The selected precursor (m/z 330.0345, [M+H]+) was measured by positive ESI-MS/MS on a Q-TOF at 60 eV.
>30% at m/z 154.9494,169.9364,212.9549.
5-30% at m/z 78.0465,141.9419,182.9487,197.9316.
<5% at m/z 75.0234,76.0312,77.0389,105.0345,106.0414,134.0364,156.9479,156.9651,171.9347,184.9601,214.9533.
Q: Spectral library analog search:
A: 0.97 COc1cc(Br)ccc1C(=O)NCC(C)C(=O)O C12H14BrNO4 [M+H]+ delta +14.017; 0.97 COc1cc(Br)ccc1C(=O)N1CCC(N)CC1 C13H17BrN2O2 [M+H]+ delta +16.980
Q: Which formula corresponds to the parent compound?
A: C13H16BrNO4
Q: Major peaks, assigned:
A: 212.9549 C8H6BrO2+, 197.9316 C7H3BrO2+, 169.9364 C6H3BrO+, 156.9651 C6H6Br+, 154.9494 C6H4Br+, 141.9419 C5H3Br+, 78.0465 C6H6+, 76.0312 C6H4+
Q: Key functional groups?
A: carboxylic acid, amide, methoxy, benzene ring, aryl bromide
Q: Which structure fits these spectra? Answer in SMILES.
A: COc1cc(Br)ccc1C(=O)NCC(C)(C)C(=O)O
